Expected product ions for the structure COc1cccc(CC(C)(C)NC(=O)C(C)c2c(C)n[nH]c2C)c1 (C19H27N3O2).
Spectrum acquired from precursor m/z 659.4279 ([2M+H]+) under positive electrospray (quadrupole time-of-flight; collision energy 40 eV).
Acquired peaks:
330.219 , 100 | 168.113 , 16 | 123.093 , 8 | 208.144 , 2
